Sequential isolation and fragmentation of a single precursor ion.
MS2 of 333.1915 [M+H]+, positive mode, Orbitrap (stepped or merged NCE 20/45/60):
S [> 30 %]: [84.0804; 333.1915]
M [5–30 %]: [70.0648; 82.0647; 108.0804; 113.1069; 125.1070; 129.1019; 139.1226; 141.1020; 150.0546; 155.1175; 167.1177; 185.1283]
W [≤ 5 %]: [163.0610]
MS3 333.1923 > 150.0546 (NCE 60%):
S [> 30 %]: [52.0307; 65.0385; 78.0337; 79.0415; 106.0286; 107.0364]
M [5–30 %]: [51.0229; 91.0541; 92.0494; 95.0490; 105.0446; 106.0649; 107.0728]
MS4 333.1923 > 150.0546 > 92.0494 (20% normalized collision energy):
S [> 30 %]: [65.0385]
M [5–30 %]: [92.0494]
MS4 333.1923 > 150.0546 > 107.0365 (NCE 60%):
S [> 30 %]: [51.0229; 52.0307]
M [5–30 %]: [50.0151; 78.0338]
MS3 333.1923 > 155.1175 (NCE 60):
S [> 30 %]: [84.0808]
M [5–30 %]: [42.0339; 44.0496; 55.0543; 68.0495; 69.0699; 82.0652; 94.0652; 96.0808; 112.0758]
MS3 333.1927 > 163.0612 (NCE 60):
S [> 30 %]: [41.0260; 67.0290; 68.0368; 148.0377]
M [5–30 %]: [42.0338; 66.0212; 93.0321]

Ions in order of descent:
C17H25N4O3+ -(C9H17N3O)-> C8H8NO2+ -(C2H2O2)-> C6H6N+
C17H25N4O3+ -(C9H17N3O)-> C8H8NO2+ -(C2H3O)-> C6H5NO+
C17H25N4O3+ -(C9H10N2O2)-> C8H15N2O+
Question: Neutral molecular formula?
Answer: C17H24N4O3
Question: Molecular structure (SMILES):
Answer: N1(C2CCCN(C)C2=O)CC(NC(=O)c2cncc(OC)c2C)C1
